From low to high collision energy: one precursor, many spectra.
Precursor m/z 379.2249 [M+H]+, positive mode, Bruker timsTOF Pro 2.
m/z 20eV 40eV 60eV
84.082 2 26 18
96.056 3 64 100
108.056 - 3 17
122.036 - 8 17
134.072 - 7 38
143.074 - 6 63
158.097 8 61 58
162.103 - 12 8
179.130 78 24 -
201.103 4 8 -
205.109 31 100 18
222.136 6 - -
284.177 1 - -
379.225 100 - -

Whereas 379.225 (C21H27N6O+) is the most intense fragment under gentle conditions, 96.056 (C4H6N3+) prevails under harsh ones.
Q: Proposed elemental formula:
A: C21H26N6O
Q: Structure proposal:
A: Cc1cccc2[nH]cc(CCNC(=O)N3CCC(Nc4cccnn4)CC3)c12
